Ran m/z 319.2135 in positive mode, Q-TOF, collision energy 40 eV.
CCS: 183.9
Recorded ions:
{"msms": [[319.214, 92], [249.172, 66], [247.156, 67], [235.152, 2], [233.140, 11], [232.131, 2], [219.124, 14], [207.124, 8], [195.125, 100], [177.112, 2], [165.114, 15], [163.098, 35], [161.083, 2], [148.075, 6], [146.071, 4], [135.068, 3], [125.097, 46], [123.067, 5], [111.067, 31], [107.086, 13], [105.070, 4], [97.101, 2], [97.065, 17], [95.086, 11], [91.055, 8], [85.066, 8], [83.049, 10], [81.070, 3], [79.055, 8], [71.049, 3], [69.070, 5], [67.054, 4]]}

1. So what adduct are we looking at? [M+H]+
2. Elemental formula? C17H26N4O2
3. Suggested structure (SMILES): CC1(C)C(Nc2nccc(NC3CCCOC3)n2)C2CCOC21
